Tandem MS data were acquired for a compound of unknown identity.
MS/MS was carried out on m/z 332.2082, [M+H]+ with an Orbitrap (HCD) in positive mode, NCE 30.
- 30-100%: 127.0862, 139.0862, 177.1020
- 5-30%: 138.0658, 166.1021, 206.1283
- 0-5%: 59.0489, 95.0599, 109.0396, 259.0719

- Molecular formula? C17H25N5O2
- Putative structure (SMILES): n1cc(C(=O)NCc2cnn(CCOC)c2)c(C)n1C1CCCC1
